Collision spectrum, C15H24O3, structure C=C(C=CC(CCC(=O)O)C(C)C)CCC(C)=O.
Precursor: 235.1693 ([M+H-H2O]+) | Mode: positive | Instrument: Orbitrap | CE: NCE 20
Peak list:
81.0695 152 C6H9+
95.0854 211 C7H11+
101.0594 223
107.0854 284 C8H11+
119.0854 509 C9H11+
121.1009 999 C9H13+
127.0751 157 C7H11O2+
133.1009 193 C10H13+
157.1008 170 C12H13+
159.1165 290 C12H15+
175.1120 303 C12H15O+
175.1481 614 C13H19+
179.1065 202 C11H15O2+
199.1482 486
217.1589 546 C15H21O+
235.1695 850 C15H23O2+
